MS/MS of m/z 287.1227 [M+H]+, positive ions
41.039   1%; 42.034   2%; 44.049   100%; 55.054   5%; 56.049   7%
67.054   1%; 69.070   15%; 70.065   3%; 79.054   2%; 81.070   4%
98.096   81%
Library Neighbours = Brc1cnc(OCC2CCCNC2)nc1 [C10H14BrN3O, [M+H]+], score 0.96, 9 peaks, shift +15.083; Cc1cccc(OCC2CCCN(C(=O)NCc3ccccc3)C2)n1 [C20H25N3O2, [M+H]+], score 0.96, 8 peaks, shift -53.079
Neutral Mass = 286.1151
Candidate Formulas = C13H19FN2O2S (+1.0 ppm), C21H15F (-1.2 ppm), C12H21ClF2O3 (+2.4 ppm), C11H21F2O4P (+3.0 ppm), C8H20ClFN6S (+4.0 ppm); 15 CHNOPSFCl formulas within 5 ppm
Formula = C13H19FN2O2S
Fragments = 98.096 C6H12N+, 81.070 C6H9+, 70.065 C4H8N+, 69.070 C5H9+, 56.049 C3H6N+, 55.054 C4H7+, 44.049 C2H6N+
Smiles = CN(C1CCCNCC1)S(=O)(=O)c1cccc(F)c1
Instrument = Orbitrap ID-X
Collision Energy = 60% (normalized)
